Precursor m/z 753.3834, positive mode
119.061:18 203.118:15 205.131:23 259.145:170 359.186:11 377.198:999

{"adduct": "[2M+H]+", "formula": "C22H24N4O2", "groups": "amide; lactam; benzene ring; imidazole", "smiles": "CCN(C(=O)CCn1cnc2ccccc21)C1CCN(c2ccccc2)C1=O", "instrument": "Bruker timsTOF Pro 2", "collision_energy": "20/40/60 eV combined", "ccs": "261.9"}
